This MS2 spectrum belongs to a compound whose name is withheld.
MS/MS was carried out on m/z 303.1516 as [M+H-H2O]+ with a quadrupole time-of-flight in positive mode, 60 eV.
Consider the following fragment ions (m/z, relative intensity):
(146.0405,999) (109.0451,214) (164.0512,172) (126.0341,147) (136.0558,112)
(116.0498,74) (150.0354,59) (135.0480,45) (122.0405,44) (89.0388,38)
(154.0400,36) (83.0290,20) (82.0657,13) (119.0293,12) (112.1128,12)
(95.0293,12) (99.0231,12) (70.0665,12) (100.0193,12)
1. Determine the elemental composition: C17H21FN2O3
2. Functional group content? amide; lactam; alcohol; benzene ring; aryl fluoride
3. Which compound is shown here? N-cyclopropyl-2-(7-fluoro-2-oxo-2,3-dihydro-1H-indol-3-yl)-N-(2-hydroxy-2-methylpropyl)acetamide
4. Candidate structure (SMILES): CC(C)(O)CN(C(=O)CC1C(=O)Nc2c(F)cccc21)C1CC1
